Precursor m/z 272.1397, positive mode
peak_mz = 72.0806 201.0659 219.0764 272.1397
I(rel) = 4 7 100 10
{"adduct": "[M+H]+", "formula": "C15H17N3O2", "rdbe": "9", "smiles": "COc1ccccc1-c1cc(C(=O)N2CC(C)C2)[nH]n1", "instrument": "Orbitrap ID-X", "collision_energy": "30% (normalized)"}
